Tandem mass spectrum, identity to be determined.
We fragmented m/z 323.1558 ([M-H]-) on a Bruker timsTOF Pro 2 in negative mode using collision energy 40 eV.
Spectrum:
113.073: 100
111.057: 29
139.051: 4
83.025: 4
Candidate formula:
C15H24N4O2S
Structure, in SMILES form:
CC(NC(=O)NCC(=O)NC1CC1)c1nc(C(C)(C)C)cs1
